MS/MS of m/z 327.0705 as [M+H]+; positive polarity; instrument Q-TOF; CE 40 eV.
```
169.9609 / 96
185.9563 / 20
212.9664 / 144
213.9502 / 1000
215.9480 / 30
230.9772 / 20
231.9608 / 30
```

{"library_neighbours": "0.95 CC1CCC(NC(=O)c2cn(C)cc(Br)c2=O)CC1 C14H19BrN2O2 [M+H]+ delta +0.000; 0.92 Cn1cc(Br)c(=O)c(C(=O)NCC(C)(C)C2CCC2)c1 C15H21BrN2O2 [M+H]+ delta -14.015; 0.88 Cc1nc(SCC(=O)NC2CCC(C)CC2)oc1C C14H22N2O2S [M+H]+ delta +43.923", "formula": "C14H19BrN2O2", "precursor_ion": "C14H20BrN2O2+", "smiles": "Cn1cc(Br)c(=O)c(C(=O)NC2CCCCCC2)c1", "name": "5-bromo-N-cycloheptyl-1-methyl-4-oxo-1,4-dihydropyridine-3-carboxamide"}
